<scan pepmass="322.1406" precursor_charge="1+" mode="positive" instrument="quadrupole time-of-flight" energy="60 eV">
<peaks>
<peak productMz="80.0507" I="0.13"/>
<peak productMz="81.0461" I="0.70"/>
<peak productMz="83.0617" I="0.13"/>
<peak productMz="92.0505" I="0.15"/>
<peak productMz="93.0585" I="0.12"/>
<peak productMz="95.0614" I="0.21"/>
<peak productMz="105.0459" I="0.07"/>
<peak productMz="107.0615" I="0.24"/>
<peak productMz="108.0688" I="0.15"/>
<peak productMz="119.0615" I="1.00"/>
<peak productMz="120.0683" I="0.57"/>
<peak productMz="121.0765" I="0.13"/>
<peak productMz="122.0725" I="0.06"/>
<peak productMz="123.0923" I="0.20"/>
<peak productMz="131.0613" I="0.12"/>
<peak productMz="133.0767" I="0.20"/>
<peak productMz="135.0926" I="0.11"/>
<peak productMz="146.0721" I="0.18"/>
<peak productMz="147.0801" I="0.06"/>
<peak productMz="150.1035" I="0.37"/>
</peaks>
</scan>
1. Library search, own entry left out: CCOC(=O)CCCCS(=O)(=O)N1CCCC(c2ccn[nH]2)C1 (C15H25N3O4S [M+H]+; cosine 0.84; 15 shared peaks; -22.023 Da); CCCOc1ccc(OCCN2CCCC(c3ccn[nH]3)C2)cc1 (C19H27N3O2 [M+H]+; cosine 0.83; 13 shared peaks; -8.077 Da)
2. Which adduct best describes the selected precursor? [M+H]+
3. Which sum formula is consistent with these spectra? C13H21F2N3O2S
4. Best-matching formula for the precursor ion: C13H22F2N3O2S+
5. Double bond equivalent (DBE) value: 4
6. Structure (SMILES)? CC(CC(F)F)CS(=O)(=O)N1CCCC(c2ccn[nH]2)C1
